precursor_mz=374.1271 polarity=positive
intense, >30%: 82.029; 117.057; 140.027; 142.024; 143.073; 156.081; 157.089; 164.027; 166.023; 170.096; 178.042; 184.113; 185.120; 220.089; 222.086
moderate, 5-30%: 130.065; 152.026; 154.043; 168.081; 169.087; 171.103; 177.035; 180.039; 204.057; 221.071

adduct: [M+H]+
formula: C19H20ClN3O3
smiles: Cn1c(=O)ccn(CC(=O)N2CC3(CCCC3)c3cccc(Cl)c32)c1=O
instrument: Bruker timsTOF Pro 2
collision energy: 60 eV
ccs: 189.3
